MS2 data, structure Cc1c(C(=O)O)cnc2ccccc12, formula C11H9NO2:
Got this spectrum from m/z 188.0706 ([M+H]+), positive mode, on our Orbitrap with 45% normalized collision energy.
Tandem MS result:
• 142.065 <100%>
• 115.054 <89%>
• 170.060 <78%>
• 188.071 <31%>
• 160.075 <19%>
• 144.080 <15%>
